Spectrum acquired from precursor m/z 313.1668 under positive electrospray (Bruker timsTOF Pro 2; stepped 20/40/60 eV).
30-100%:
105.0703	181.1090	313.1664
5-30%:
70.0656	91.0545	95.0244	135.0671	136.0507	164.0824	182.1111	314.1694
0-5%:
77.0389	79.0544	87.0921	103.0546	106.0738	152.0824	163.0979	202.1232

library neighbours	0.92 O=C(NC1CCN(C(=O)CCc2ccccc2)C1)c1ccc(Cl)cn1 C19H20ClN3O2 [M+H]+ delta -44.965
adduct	[M+H]+
neutral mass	312.1586
candidate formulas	C10H20N10S (+0.7 ppm), C14H29FO2S2 (+0.7 ppm), C17H20N4O2 (+2.9 ppm), C13H28O6S (-3.6 ppm), C12H18F2N8 (-8.7 ppm); 31 CHNOPSFCl formulas within 10 ppm
formula	C17H20N4O2
fragments	181.1090 C8H13N4O+; 164.0824 C8H10N3O+; 136.0507 C6H6N3O+; 135.0671 C6H7N4+; 105.0703 C8H9+; 95.0244 C4H3N2O+; 91.0545 C7H7+; 70.0656 C4H8N+
diagnostic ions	91.0545 = benzyl/tropylium, 77.0389 = phenyl, 70.0656 = pyrrolinium (proline/pyrrolidine immonium)
smiles	O=C(NC1CCN(C(=O)CCc2ccccc2)C1)c1cc[nH]n1
